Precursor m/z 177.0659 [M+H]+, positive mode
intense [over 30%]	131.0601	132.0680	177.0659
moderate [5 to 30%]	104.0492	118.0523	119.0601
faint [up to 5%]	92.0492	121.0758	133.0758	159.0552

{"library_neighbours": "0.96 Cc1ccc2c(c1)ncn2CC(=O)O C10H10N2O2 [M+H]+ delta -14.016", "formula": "C9H8N2O2", "precursor_ion": "C9H9N2O2+", "fragments": "132.0680 C8H8N2+, 131.0601 C8H7N2+, 119.0601 C7H7N2+", "neutral_losses": "CH2O2 (formic acid (or H2O + CO)) to 131.0601", "smiles": "O=C(O)Cn1cnc2ccccc21", "instrument": "Orbitrap ID-X", "collision_energy": "45% (normalized)"}
